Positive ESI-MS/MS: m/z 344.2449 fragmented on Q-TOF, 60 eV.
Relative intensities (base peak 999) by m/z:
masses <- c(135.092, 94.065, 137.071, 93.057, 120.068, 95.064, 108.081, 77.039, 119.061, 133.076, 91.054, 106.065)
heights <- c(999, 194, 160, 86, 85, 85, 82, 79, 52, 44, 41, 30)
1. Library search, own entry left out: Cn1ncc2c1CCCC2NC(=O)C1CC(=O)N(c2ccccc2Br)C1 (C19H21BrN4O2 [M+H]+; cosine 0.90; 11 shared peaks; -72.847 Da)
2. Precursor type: [M+H]+
3. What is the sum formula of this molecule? C19H29N5O
4. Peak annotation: 137.071 C7H9N2O+; 135.092 C8H11N2+; 120.068 C7H8N2+; 94.065 C6H8N+; 93.057 C6H7N+
5. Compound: 1-tert-butyl-N-(1-methyl-4,5,6,7-tetrahydro-1H-indazol-4-yl)-5-(propan-2-yl)-1H-pyrazole-3-carboxamide
6. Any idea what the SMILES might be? c1c(C(=O)NC2CCCc3c2cnn3C)nn(C(C)(C)C)c1C(C)C
